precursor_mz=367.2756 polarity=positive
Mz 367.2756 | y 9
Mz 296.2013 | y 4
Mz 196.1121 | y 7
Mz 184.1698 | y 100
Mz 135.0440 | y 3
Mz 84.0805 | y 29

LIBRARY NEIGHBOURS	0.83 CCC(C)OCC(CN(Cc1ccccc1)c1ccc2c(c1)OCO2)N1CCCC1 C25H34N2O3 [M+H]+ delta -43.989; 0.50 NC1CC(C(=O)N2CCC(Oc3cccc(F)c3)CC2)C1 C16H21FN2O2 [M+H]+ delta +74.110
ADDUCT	[M+H]+
FORMULA	C24H34N2O
NEUTRAL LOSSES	C4H9N (pyrrolidine) to 296.2013
RDBE	9
NAME	bepridil
SMILES	CC(C)COCC(CN(Cc1ccccc1)c1ccccc1)N1CCCC1
INSTRUMENT	Orbitrap ID-X
COLLISION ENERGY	20% (normalized)
